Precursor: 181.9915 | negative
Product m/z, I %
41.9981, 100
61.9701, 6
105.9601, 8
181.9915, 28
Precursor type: [M-H]-. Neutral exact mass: 182.9990. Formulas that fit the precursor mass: C5H7F2NS2 (-0.1 ppm), C7H5NO3S (-1.3 ppm), C4H3F2NO5 (+4.6 ppm). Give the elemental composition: C7H5NO3S. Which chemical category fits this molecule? Organoheterocyclic compounds > Benzothiazoles. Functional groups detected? lactam; sulfonamide; benzene ring. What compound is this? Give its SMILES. O=C1NS(=O)(=O)c2ccccc21. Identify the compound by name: saccharin. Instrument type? Orbitrap ID-X. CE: 45% (normalized).
